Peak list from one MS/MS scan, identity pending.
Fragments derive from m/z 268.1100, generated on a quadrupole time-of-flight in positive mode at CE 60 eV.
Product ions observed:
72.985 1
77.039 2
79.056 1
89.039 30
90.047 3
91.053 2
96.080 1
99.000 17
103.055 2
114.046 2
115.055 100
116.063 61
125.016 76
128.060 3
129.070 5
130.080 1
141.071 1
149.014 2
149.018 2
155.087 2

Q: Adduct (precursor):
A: [M+H]+
Q: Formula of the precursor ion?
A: C14H19ClNO2+
Q: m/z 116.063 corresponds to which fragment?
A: C9H8+
Q: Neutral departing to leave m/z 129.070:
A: C4H10ClNO2
Q: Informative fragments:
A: 125.016 = chlorobenzyl, 91.053 = benzyl/tropylium, 77.039 = phenyl
Q: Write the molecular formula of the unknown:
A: C14H18ClNO2
Q: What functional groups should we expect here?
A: carboxylic acid; tertiary amine; benzene ring; aryl chloride
Q: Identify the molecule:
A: 2-[2-(4-chlorophenyl)azepan-1-yl]acetic acid
Q: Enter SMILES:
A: C1(c2ccc(Cl)cc2)CCCCCN1CC(=O)O
